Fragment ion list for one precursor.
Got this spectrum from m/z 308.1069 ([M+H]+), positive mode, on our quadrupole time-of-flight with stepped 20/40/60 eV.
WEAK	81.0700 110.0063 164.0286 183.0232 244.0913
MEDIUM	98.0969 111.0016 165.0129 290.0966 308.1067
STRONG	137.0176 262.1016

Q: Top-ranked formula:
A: C14H17N3O3S
Q: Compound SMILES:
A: C(=O)(Cc1cn2ccsc2n1)NC1(C(=O)O)CCCCC1
Q: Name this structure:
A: 1-(2-{imidazo[2,1-b][1,3]thiazol-6-yl}acetamido)cyclohexane-1-carboxylic acid
